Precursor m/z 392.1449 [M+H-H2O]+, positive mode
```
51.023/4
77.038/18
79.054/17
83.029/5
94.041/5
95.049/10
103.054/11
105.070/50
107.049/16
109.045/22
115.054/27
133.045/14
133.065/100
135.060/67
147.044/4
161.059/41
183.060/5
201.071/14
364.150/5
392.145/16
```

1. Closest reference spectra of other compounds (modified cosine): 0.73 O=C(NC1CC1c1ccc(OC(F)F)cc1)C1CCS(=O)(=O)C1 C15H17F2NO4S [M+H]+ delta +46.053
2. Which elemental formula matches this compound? C24H21F2NO3
3. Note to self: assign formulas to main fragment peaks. 161.059 C10H9O2+; 135.060 C9H8F+; 133.065 C9H9O+; 115.054 C9H7+; 105.070 C8H9+
4. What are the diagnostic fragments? 109.045 = fluorobenzyl; 77.038 = phenyl
5. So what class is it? Beta lactams
6. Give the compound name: 1-(4-Fluorophenyl)-3-(3-(4-fluorophenyl)-3-hydroxypropyl)-4-(4-hydroxyphenyl)azetidin-2-one
7. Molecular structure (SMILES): O=C1C(CCC(O)c2ccc(F)cc2)C(c2ccc(O)cc2)N1c1ccc(F)cc1
8. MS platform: Orbitrap ID-X, MSn scans merged into one pseudo-MS2
9. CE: NCE 20/30/40/60 merged
